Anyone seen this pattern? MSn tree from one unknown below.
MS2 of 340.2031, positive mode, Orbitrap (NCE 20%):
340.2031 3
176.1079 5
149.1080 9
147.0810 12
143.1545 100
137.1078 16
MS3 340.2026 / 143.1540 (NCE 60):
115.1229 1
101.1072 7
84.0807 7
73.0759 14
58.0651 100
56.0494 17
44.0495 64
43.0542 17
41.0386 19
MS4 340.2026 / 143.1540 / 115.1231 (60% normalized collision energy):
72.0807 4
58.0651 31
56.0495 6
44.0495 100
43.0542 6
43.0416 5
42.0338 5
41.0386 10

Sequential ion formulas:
C17H27FN3O3+, minus C9H8FNO3 gives C8H19N2+, minus C2H4 gives C6H15N2+
Which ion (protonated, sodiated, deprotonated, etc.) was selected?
[M+H]+
What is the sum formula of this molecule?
C17H26FN3O3
Identify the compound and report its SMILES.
Fc1cc(OC)c(OC)cc1NC(=O)N1CCCN(C(C)C)CC1
